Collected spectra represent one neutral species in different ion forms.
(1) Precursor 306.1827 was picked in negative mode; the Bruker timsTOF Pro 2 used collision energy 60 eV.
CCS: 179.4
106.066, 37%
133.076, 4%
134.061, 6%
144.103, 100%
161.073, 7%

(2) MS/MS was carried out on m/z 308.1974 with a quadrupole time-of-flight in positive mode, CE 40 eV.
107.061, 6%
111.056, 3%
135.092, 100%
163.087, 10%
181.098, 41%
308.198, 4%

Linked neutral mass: 307.1900 from 306.1827 as [M-H]-; 307.1901 from 308.1974 as [M+H]+
1. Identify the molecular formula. C16H25N3O3
2. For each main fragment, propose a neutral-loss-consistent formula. from the [M-H]- precursor, 161.073 C9H9N2O-, 144.103 C7H14NO2-, 134.061 C8H8NO-, 133.076 C8H9N2-, 106.066 C7H8N-
3. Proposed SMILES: O=C(Cc1cnn2c1CCCC2)N(CC(=O)O)CC(C)(C)C
